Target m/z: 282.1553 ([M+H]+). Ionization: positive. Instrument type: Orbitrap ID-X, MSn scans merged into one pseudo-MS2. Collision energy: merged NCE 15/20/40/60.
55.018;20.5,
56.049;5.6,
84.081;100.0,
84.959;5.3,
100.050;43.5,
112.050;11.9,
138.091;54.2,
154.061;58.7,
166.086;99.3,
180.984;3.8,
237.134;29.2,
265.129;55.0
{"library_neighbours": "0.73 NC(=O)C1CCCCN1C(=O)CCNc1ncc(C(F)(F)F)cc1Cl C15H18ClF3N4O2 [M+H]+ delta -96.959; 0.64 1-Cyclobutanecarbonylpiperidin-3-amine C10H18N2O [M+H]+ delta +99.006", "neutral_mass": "281.1488", "formula": "C12H19N5O3", "precursor_ion": "C12H20N5O3+", "fragments": "265.129 C12H17N4O3+; 237.134 C11H17N4O2+; 166.086 C9H12NO2+; 154.061 C6H8N3O2+; 138.091 C8H12NO+; 100.050 C3H6N3O+; 84.081 C5H10N+; 55.018 C3H3O+", "neutral_losses": "H3N (ammonia) to 265.129, CH3NO (formamide (or NH3 + CO)) to 237.134", "smiles": "Cn1cnn(CCC(=O)N2CCCCC2C(N)=O)c1=O"}
